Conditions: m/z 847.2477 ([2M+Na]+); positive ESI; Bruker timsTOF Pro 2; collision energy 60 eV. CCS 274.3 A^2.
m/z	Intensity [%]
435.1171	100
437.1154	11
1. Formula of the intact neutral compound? C19H20ClF3N4O
2. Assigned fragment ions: 435.1171 C19H20ClF3N4NaO+
